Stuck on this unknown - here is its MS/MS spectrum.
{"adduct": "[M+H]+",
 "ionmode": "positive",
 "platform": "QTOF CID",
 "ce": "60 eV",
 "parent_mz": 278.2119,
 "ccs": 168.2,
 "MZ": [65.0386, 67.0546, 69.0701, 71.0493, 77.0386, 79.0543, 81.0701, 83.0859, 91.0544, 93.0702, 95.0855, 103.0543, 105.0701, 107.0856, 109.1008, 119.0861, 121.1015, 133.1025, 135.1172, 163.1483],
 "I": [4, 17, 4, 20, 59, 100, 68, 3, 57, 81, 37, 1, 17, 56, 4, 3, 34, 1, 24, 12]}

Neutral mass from [M+H]+: 278.2119 - 1.0073 = 277.2046 Da.
5 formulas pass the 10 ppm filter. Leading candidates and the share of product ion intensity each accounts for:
C10H27N7S -0.9 ppm, 21%
C17H27NO2 +1.6 ppm, 99%
C14H28FNO3 -2.5 ppm, 5%
C12H28ClN5 +4.7 ppm, 1%
C10H24FN7O +7.2 ppm, 27%
Fragment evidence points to C17H27NO2; deviation +1.6 ppm, 5 rings plus double bonds.
Reading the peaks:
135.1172 C10H15+, loss of C7H13NO2
121.1015 C9H13+, loss of C8H15NO2
107.0856 C8H11+, loss of C9H17NO2
95.0855 C7H11+, loss of C10H17NO2
93.0702 C7H9+, loss of C10H19NO2
81.0701 C6H9+, loss of C11H19NO2
79.0543 C6H7+, loss of C11H21NO2
Substructures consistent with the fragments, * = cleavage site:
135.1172 *C12CC3CC(CC(C3)C1)C2
Confirmed: CC(NC(=O)C1CCCO1)C12CC3CC(CC(C3)C1)C2 (C17H27NO2).
